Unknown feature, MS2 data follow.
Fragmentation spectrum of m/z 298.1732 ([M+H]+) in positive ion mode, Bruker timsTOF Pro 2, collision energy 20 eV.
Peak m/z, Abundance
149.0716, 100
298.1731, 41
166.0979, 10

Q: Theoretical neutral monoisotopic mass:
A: 297.1653
Q: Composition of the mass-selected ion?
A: C15H22F2N3O+
Q: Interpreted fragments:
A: 166.0979 C8H12N3O+, 149.0716 C8H9N2O+
Q: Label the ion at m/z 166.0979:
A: C8H12N3O+
Q: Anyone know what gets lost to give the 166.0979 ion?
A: C7H10F2
Q: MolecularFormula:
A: C15H21F2N3O
Q: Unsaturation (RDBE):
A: 6
Q: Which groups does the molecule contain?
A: amide; pyrazole
Q: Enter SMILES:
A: Cn1nc(C(=O)NC2CCC(C(F)F)CC2)cc1C1CC1
Q: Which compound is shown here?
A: 5-cyclopropyl-N-[4-(difluoromethyl)cyclohexyl]-1-methyl-1H-pyrazole-3-carboxamide
